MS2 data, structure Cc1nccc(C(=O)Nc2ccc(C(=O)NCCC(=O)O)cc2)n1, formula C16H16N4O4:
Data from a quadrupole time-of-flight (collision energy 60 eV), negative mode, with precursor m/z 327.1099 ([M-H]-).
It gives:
92.0509	0.04 <C6H6N->
93.0464	1.00 <C5H5N2->
107.0604	0.04 <C6H7N2->
143.0232	0.08 <C8H3N2O->
167.0617	0.09
211.0787	0.09
212.0801	0.08
212.0900	0.04
CCS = 192.7
